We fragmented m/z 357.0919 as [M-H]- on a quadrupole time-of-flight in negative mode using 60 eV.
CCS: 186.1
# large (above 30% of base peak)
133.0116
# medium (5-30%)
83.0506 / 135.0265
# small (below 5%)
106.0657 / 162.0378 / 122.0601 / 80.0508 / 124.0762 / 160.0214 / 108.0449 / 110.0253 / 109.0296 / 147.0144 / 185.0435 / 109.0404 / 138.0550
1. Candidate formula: C18H18N2O4S
2. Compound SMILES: Cc1noc(C)c1C(C)C(=O)NCc1c(C(=O)O)sc2ccccc12
3. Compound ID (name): 3-{[2-(3,5-dimethyl-1,2-oxazol-4-yl)propanamido]methyl}-1-benzothiophene-2-carboxylic acid
